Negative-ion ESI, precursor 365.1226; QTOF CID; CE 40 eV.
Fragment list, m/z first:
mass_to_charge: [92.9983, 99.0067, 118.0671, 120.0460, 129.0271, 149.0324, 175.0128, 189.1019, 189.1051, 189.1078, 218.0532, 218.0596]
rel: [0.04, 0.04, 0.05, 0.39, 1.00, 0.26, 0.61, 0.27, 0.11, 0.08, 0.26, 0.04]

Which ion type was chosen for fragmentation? [M-H]-
Formula, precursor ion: C17H16F3N4O2-
Label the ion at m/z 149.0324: C5H4F3N2-
MolecularFormula: C17H17F3N4O2
In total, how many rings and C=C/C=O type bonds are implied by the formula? 10
What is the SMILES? c1cc(C(F)(F)F)nn1CC(=O)N1CCN(C(=O)c2ccccc2)CC1
